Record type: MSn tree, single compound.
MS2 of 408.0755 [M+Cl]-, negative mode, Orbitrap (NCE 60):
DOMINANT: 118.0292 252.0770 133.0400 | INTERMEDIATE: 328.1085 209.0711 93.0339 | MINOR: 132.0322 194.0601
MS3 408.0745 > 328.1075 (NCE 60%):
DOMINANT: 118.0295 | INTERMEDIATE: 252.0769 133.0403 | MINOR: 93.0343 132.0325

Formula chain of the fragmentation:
C21H15ClN3O4- -(CHClO2)-> C20H14N3O2-
1. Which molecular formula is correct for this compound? C21H15N3O4
2. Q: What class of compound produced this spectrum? Organoheterocyclic compounds > Azoles > Triazoles
3. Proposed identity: Deferasirox
4. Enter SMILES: O=C(O)c1ccc(-n2nc(-c3ccccc3O)nc2-c2ccccc2O)cc1
